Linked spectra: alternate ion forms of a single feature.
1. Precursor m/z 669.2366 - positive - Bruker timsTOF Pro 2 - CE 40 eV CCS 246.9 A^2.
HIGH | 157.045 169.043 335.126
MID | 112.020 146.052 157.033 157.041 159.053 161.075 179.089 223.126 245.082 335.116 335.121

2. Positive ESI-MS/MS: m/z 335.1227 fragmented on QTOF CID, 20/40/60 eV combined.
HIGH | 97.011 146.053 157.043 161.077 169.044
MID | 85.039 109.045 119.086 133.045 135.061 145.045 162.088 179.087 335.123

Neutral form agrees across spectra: 334.1147 from 669.2366 as [2M+H]+, 334.1154 from 335.1227 as [M+H]+.
Question: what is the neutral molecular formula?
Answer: C17H19FN2O2S
Question: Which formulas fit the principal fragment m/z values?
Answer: from the [M+H]+ precursor, 161.077 C11H10F+, 157.043 C6H9N2OS+, 146.053 C10H7F+, 133.045 C9H6F+, 97.011 C5H5S+
Question: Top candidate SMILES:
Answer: O=C(NCc1ccsc1)NCC1CCOC1c1ccc(F)cc1
